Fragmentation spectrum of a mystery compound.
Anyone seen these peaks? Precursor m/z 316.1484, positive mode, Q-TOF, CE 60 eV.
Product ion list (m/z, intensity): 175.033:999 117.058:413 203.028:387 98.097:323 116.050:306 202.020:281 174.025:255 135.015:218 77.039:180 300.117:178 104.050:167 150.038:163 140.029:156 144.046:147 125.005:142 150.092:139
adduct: [M+H]+
formula: C17H21N3OS
smiles: C1CCCCN(C(=O)c2cnc(SC)n2-c2ccccc2)C1
